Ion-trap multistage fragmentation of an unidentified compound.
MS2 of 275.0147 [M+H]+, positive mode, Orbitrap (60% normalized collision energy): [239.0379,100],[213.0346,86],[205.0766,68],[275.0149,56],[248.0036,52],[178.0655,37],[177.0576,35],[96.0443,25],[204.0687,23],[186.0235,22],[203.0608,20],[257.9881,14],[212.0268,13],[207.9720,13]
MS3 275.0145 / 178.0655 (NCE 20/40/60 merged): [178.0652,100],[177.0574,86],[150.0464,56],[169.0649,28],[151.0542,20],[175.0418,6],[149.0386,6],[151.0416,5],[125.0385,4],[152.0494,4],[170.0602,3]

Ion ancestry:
C14H9Cl2N2+, minus CHCl2N gives C13H8N+
Q: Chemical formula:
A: C14H8Cl2N2
Q: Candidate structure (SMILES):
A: c1(Cl)cc(Cl)cc(C=C(C#N)c2cccnc2)c1
